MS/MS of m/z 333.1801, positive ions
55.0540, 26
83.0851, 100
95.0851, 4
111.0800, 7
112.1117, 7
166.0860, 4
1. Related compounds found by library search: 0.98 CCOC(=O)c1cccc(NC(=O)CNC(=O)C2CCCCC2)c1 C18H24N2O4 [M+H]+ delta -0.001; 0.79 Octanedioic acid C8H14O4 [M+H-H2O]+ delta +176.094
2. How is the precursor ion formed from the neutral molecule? [M+H]+
3. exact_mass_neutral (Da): 332.1736
4. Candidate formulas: C18H24N2O4 (-2.4 ppm), C9H26FN6O4P (-2.7 ppm), C18H27ClF2O (+2.9 ppm), C18H30ClFS (-3.8 ppm); 17 CHNOPSFCl formulas within 5 ppm
5. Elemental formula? C18H24N2O4
6. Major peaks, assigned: 166.0860 C9H12NO2+, 112.1117 C7H14N+, 111.0800 C7H11O+, 83.0851 C6H11+, 55.0540 C4H7+
7. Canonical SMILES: COC(=O)c1ccc(NC(=O)CNC(=O)C2CCCCC2)c(C)c1
8. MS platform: Orbitrap ID-X
9. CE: NCE 60%
